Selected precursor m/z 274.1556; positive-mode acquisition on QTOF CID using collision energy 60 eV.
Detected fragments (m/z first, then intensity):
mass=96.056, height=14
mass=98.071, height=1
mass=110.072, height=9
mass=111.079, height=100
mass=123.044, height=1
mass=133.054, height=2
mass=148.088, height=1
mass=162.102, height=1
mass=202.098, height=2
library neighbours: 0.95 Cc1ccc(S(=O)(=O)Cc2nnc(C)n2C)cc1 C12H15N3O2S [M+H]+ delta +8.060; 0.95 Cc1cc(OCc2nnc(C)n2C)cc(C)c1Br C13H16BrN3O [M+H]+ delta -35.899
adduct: [M+H]+
neutral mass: 273.1477
formula: C15H19N3O2
fragments: 111.079 C7H11O+, 110.072 C5H8N3+, 96.056 C4H6N3+
smiles: Cc1nnc(COc2ccc(OCC3CC3)cc2)n1C
